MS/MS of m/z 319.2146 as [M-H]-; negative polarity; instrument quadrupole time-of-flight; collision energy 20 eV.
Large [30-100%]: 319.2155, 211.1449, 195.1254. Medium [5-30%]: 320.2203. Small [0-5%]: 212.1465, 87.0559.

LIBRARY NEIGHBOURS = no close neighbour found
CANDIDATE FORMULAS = C17H28N4O2 (+2.0 ppm), C12H29ClN8 (+4.7 ppm), C10H25FN10O (+6.8 ppm), C15H27F3N4 (+9.7 ppm); 12 CHNOPSFCl formulas within 10 ppm
FORMULA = C17H28N4O2
GROUPS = amide; imidazole
NAME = 2-(2-cyclohexylacetamido)-N-[2-(1-methyl-1H-imidazol-2-yl)ethyl]propanamide
SMILES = CC(NC(=O)CC1CCCCC1)C(=O)NCCc1nccn1C
